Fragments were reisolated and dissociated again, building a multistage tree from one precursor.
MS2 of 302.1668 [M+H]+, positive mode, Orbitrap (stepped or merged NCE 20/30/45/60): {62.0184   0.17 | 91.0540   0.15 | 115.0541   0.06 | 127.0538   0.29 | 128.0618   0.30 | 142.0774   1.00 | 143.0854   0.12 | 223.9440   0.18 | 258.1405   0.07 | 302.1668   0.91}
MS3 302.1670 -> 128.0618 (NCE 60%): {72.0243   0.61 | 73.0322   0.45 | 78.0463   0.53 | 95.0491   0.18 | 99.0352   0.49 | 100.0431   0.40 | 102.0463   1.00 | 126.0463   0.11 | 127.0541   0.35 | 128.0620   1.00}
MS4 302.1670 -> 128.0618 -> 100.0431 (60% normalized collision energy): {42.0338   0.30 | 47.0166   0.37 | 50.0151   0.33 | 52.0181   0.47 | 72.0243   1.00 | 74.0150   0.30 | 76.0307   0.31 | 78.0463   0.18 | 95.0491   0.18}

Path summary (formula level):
C17H21FN3O+ -(C12H14O)-> C5H7FN3+ -(CH2N)-> C4H5FN2+
Formula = C17H20FN3O
Name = (1s,3s)-3-{[(6-ethyl-5-fluoropyrimidin-4-yl)amino]methyl}-3-phenylcyclobutan-1-ol
Smiles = CCc1ncnc(NCC2(c3ccccc3)CC(O)C2)c1F
